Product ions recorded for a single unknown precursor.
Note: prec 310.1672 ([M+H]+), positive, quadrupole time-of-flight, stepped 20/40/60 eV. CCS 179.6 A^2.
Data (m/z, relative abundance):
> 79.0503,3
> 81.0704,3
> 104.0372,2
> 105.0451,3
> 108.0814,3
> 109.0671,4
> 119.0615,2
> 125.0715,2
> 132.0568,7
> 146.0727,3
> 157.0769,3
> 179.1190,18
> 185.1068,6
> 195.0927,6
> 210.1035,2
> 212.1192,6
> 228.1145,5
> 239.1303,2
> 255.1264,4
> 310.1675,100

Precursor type [M+H]+; M(neutral) = 310.1672 - 1.0073 = 309.1599 Da.
Of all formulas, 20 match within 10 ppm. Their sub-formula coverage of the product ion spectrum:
C14H20FN5O2 -0.6 ppm, 68%
C15H24N3O2P -2.2 ppm, 63%
C17H19N5O +3.1 ppm, 84%
C14H23N5OS -7.8 ppm, 60%
Highest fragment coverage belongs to C17H19N5O, which deviates by +3.1 ppm and has RDBE 11.
Identify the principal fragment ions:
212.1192 C13H14N3+, loss of C4H6N2O
195.0927 C13H11N2+, loss of C4H9N3O
185.1068 C12H13N2+, loss of C5H7N3O
179.1190 C10H15N2O+, loss of C7H5N3
132.0568 C7H6N3+, loss of C10H14N2O
Portions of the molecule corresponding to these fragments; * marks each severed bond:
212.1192 *C12CCCC1CN(c1cnccc1C#N)C2
185.1068 *c1ccncc1N1CC2CCCC2(*)C1
So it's CCc1nnc(C23CCCC2CN(c2cnccc2C#N)C3)o1, which fits C17H19N5O.
The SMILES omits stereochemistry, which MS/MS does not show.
